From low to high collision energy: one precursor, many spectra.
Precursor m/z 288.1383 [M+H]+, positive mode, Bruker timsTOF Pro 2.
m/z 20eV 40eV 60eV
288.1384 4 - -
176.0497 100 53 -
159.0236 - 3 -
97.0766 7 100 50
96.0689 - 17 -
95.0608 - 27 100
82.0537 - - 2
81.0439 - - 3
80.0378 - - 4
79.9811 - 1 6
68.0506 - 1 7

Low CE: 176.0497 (C5H10N3O2S+) most intense. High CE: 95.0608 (C5H7N2+) most intense.
Fragments: 176.0497 C5H10N3O2S+, 97.0766 C5H9N2+, 96.0689 C5H8N2+, 95.0608 C5H7N2+
Formula: C12H21N3O3S
Smiles: CCC1(NS(=O)(=O)c2c(C)cnn2C)CCOCC1
Name: N-(4-ethyloxan-4-yl)-1,4-dimethyl-1H-pyrazole-5-sulfonamide
